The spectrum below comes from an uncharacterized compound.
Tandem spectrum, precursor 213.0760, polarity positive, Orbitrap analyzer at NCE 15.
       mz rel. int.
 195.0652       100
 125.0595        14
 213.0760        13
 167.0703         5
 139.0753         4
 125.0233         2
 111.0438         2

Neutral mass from [M+H]+: 213.0760 - 1.0073 = 212.0687 Da.
Candidate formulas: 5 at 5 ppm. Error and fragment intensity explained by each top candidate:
C6H8F4N4 +1.0 ppm, 0%
C10H12O5 +1.2 ppm, 100%
C8H14F2O2S +2.2 ppm, 84%
C11H16S2 -2.9 ppm, 0%
Result: C10H12O5 explains the most MS/MS signal at +1.2 ppm, RDBE 5.
Explained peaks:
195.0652 C10H11O4+, loss of water (H2O)
167.0703 C9H11O3+, loss of formic acid (or H2O + CO) (CH2O2)
139.0753 C8H11O2+, loss of C2H2O3
125.0595 C7H9O2+, loss of C3H4O3
Cleaved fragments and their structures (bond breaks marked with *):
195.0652 *C(=O)CC(C)c1cc(OC)cc(=O)o1
167.0703 *CC(C)c1cc(OC)cc(=O)o1
139.0753 *CC(C)c1cc(*)cc(=O)o1
125.0595 *c1cc(C(*)C)oc(=O)c1
Correct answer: COc1cc(C(C)CC(=O)O)oc(=O)c1 with formula C10H12O5
Chemical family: Pyrans / Pyranones and derivatives
